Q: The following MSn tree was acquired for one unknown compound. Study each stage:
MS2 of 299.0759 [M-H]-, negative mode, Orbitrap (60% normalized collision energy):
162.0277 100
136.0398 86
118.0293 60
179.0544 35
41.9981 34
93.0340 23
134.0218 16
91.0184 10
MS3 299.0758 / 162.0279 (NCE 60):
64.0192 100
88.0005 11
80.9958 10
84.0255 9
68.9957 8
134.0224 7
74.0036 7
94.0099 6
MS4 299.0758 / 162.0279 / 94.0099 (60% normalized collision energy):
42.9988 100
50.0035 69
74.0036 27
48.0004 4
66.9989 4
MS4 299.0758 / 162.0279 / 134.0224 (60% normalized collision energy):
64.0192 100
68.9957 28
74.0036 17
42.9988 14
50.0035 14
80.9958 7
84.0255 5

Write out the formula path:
C12H10F3N4O2-, minus C7H7NO2 gives C5H3F3N3-, minus N2 gives C5H3F3N-
- Write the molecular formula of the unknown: C12H11F3N4O2
- Top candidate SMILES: CC(NC(=O)c1ccccc1O)c1nc(C(F)(F)F)n[nH]1
